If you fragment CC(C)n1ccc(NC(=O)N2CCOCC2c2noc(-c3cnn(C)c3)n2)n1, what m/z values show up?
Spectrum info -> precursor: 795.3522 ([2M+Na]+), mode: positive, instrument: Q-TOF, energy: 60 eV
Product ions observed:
dominant (over 30%): m/z 258.0963 409.1718
intermediate (5 to 30%): m/z 86.0607
minor (up to 5%): m/z 174.0627
CCS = 274.0
